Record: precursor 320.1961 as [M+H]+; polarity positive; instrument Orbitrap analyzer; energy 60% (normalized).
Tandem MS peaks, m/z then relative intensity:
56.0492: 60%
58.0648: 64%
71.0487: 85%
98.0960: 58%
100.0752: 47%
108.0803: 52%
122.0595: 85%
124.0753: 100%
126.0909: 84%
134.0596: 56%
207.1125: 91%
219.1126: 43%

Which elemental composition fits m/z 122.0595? C7H8NO+
Formula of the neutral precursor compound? C17H25N3O3
Identify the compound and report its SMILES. O=C(c1noc2c1CCCC2)N1CCCN(C2CCOC2)CC1
